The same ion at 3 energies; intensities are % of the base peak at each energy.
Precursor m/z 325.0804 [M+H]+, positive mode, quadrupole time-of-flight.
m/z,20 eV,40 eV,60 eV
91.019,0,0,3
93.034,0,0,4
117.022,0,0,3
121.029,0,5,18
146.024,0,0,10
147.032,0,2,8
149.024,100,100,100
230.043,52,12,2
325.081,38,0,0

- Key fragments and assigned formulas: 230.043 C10H7F3NO2+; 149.024 C8H5O3+
- Proposed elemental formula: C15H11F3N2O3
- SMILES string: O=C(c1cccc2c1OCO2)N(CC(F)(F)F)c1ccccn1
